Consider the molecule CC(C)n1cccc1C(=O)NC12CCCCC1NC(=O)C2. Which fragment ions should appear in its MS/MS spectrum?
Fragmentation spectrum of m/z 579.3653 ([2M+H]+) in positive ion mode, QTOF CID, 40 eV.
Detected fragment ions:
strong (>30%): 136.076 [C8H10NO+] 138.092 [C8H12NO+]
medium (5-30%): 153.103 [C8H13N2O+] 290.187 [C16H24N3O2+]
weak (<5%): 94.029 [C5H4NO+] 110.097 [C7H12N+]
Collision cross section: 233.3
